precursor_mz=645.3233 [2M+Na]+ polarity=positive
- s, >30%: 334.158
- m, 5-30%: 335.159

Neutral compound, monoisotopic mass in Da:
311.1667
Top-ranked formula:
C15H25N3O2S
Can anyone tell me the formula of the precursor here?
C30H50N6NaO4S2+
MS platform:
Bruker timsTOF Pro 2
Energy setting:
20 eV
CCS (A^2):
254.5
